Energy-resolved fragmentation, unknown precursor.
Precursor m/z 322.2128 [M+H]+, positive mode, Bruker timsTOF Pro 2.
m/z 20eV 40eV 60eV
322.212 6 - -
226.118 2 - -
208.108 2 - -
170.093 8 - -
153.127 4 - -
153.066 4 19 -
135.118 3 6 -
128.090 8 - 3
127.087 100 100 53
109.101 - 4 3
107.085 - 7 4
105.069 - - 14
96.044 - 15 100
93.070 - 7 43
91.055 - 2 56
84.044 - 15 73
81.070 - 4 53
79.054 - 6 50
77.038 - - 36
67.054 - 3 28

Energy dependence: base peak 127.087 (C6H11N2O+) at low CE -> 96.044 (C5H6NO+) at high CE.
Can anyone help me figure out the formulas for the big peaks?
153.066 C7H9N2O2+, 127.087 C6H11N2O+, 105.069 C8H9+, 96.044 C5H6NO+, 93.070 C7H9+, 91.055 C7H7+, 84.044 C4H6NO+, 81.070 C6H9+
Anyone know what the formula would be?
C17H27N3O3
Output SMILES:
Cc1cc(CN(C)C(=O)NC2CCOC3(CCCCC3)C2)no1
